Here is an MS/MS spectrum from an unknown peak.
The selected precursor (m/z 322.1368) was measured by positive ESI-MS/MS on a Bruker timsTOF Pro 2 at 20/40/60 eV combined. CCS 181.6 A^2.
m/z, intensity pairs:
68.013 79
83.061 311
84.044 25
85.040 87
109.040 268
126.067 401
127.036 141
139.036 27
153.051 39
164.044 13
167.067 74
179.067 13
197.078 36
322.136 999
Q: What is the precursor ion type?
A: [M+H]+
Q: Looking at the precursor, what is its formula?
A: C16H18F2N3O2+
Q: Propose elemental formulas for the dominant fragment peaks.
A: 197.078 C11H11F2O+, 167.067 C10H9F2+, 153.051 C9H7F2+, 127.036 C7H5F2+, 126.067 C5H8N3O+, 109.040 C5H5N2O+, 83.061 C4H7N2+
Q: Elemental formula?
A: C16H17F2N3O2
Q: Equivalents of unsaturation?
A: 9
Q: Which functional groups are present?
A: amide; benzene ring; pyrazole; aryl fluoride
Q: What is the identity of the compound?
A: N-[4-(2,4-difluorophenyl)oxan-4-yl]-5-methyl-1H-pyrazole-4-carboxamide
Q: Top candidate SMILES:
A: Cc1[nH]ncc1C(=O)NC1(c2ccc(F)cc2F)CCOCC1
